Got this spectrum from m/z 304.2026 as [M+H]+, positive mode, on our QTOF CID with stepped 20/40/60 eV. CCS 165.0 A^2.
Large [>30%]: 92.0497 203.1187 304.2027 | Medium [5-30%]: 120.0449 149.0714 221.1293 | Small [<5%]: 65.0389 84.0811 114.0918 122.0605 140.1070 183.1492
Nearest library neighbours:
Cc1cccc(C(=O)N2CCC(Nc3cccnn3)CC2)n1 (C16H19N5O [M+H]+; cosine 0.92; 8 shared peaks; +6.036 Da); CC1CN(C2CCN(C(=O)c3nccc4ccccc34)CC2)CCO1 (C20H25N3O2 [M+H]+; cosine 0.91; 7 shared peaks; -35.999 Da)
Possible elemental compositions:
C17H25N3O2 (+2.1 ppm), C12H25F4N3O (+6.4 ppm), C10H22FN9O (+7.2 ppm); 10 CHNOPSFCl formulas within 10 ppm
Give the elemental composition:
C17H25N3O2
Identify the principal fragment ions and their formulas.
203.1187 C12H15N2O+; 149.0714 C8H9N2O+; 120.0449 C7H6NO+; 92.0497 C6H6N+; 65.0389 C5H5+
Functional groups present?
amide, tertiary amine, pyridine, piperidine, morpholine
Suggested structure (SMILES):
Cc1cccc(C(=O)N2CCC(N3CCOC(C)C3)CC2)n1
